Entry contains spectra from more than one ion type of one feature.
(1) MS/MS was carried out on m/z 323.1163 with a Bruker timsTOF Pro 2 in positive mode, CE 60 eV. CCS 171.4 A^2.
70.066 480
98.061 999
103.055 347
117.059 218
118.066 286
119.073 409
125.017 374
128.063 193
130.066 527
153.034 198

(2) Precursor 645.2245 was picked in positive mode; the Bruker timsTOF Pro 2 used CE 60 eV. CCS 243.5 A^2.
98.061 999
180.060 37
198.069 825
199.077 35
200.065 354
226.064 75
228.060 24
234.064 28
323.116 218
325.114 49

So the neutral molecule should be 322.1090 from 323.1163 as [M+H]+, 322.1086 from 645.2245 as [2M+H]+.
Question: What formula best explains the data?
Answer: C16H19ClN2O3
Question: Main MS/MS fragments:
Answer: from the [M+H]+ precursor, 130.066 C9H8N+; 125.017 C7H6Cl+; 119.073 C8H9N+; 98.061 C5H8NO+; 70.066 C4H8N+
Question: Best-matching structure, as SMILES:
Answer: O=C1CCCC(C(=O)N2CCOC(c3cccc(Cl)c3)C2)N1
